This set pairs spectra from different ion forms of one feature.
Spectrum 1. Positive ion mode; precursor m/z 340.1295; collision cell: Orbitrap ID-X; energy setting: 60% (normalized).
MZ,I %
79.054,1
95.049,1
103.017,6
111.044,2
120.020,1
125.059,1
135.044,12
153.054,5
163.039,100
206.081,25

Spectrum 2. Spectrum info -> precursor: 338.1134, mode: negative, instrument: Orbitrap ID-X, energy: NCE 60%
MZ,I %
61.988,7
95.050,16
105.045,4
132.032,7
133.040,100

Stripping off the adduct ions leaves 339.1222 from 340.1295 as [M+H]+, 339.1207 from 338.1134 as [M-H]-.
{"formula": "C18H17N3O4", "fragments": "from the [M-H]- precursor, 133.040 C7H5N2O-, 132.032 C7H4N2O-, 105.045 C6H5N2-, 95.050 C6H7O-", "smiles": "COC(=O)c1ccc(C(=O)NCCn2cc(-c3ccco3)cn2)cc1"}
